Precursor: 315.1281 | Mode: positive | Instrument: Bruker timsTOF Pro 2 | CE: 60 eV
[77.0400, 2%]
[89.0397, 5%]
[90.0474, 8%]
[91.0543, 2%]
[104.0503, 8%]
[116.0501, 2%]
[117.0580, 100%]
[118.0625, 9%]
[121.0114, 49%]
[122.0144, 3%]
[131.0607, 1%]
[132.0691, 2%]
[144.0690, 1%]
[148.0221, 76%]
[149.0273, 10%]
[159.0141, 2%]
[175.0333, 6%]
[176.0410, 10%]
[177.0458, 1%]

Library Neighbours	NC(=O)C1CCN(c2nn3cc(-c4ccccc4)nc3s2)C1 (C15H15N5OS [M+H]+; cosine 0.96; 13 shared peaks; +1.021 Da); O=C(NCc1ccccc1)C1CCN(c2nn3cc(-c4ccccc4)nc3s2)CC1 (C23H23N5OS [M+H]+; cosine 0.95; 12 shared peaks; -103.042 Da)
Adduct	[M+H]+
Candidate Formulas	C8H20ClFN8S (+1.3 ppm), C16H18N4OS (+2.2 ppm), C10H20F2N4O3S (-5.1 ppm), C18H16F2N2O (-7.2 ppm), C17H19N2O2P (+7.7 ppm); 46 CHNOPSFCl formulas within 10 ppm
Formula	C16H18N4OS
Smiles	c1ccc(-c2cn3nc(NCC4CCOCC4)sc3n2)cc1
